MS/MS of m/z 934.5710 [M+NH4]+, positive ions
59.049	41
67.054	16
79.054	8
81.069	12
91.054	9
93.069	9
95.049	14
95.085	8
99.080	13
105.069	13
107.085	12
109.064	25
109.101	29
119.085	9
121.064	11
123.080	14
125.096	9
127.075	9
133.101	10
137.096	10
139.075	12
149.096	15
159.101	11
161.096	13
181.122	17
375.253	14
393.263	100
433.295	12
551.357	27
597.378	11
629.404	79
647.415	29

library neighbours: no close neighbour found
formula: C47H80O17
fragments: 647.415 C37H59O9+; 551.357 C31H51O8+; 393.263 C23H37O5+; 149.096 C10H13O+; 109.101 C8H13+; 109.064 C7H9O+; 67.054 C5H7+; 59.049 C3H7O+
smiles: COC1CC(OC2CC(C3OC(C)(O)C(C)CC3C)OC2C2(C)CCC(C3(C)CCC4(CC(O)C(C)C(C(C)C5OC(O)(CC(=O)O)C(C)C(OC)C5OC)O4)O3)O2)OC(C)C1OC
name: Maduramicin
main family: Thermomonosporaceae
instrument: Orbitrap ID-X, MSn scans merged into one pseudo-MS2
collision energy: NCE 15/20/40/60 merged
